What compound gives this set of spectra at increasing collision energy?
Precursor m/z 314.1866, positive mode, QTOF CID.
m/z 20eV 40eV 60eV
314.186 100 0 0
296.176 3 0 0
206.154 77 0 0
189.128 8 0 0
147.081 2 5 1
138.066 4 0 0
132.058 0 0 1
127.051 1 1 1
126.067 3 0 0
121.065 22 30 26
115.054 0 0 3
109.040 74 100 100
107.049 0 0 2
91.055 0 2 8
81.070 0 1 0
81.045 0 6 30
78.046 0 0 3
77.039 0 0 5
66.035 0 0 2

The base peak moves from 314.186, C18H24N3O2+, at the lowest energy to 109.040, C5H5N2O+, at the highest.
{"adduct": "[M+H]+", "fragments": "206.154 C13H20NO+, 121.065 C8H9O+, 109.040 C5H5N2O+, 81.045 C4H5N2+", "formula": "C18H23N3O2", "smiles": "COc1ccc(C2CCCCCN2C(=O)c2c[nH]c(C)n2)cc1"}
